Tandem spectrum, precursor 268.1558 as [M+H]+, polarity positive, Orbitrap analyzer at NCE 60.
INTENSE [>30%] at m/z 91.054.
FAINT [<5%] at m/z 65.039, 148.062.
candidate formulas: C15H17N5 (+0.5 ppm), C12H26FNS2 (-2.0 ppm), C7H21N7O2S (+2.9 ppm); 5 CHNOPSFCl formulas within 5 ppm
formula: C15H17N5
diagnostic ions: 91.054 = benzyl/tropylium
smiles: c1nc(NCc2ccccc2)c2ncn(C(C)C)c2n1
